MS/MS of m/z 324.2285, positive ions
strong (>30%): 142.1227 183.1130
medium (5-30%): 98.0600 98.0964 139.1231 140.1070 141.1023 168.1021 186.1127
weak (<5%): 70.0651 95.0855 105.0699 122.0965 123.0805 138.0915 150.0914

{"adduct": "[M+H]+", "candidate_formulas": "C17H29N3O3 (+1.0 ppm), C15H31F2N3S (+1.7 ppm), C15H34NO4P (-4.1 ppm); 8 CHNOPSFCl formulas within 5 ppm", "formula": "C17H29N3O3", "fragments": "183.1130 C9H15N2O2+; 168.1021 C9H14NO2+; 142.1227 C8H16NO+", "groups": "amide; urea; piperidine; pyrrolidine", "smiles": "CC(=O)N1CCC(NC(=O)N2CCC(C3CCOC3)C2)C(C)C1", "instrument": "Orbitrap ID-X", "collision_energy": "30% (normalized)"}
